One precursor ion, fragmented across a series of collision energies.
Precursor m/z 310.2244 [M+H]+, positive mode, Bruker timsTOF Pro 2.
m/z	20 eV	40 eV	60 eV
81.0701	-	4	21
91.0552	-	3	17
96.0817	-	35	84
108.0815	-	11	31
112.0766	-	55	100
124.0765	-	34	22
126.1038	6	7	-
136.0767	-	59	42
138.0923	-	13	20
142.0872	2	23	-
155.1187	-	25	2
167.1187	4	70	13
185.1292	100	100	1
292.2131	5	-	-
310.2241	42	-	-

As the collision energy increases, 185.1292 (C9H17N2O2+) gives way to 112.0766 (C6H10NO+) as the dominant ion.
{"fragments": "185.1292 C9H17N2O2+, 167.1187 C9H15N2O+, 155.1187 C8H15N2O+, 142.0872 C7H12NO2+, 138.0923 C8H12NO+, 136.0767 C8H10NO+, 124.0765 C7H10NO+, 112.0766 C6H10NO+", "formula": "C15H27N5O2", "smiles": "CCCn1c(C)nnc1CN1CCCC(O)(CC(=O)NC)C1"}
